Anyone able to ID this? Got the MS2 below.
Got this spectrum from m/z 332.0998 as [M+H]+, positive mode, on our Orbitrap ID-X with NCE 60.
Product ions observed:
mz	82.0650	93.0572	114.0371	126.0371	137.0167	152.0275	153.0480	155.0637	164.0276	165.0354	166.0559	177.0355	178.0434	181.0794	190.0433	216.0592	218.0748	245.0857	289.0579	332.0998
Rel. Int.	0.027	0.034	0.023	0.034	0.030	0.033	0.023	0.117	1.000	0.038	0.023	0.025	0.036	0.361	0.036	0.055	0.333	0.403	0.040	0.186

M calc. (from [M+H]+): 332.0998 - 1.0073 = 331.0925 Da
Exam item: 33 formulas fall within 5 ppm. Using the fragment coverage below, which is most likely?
C15H17N5S2 0.0 ppm, 100%
C14H19ClFN3OS +1.2 ppm, 98%
C12H15F2N5O2S +3.2 ppm, 99%
Fragment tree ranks C15H17N5S2 first (0.0 ppm, RDBE 10).
Fragment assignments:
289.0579 C13H13N4S2+, loss of C2H5N
218.0748 C11H12N3S+, loss of C4H6N2S
216.0592 C11H10N3S+, loss of C4H8N2S
181.0794 C9H13N2S+, loss of C6H5N3S
165.0354 C7H7N3S+, loss of C8H11N2S
164.0276 C7H6N3S+, loss of C8H12N2S
155.0637 C7H11N2S+, loss of C8H7N3S
Record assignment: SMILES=CCc1nnc(C2CCN(c3ncnc4ccsc34)CC2)s1; formula=C15H17N5S2
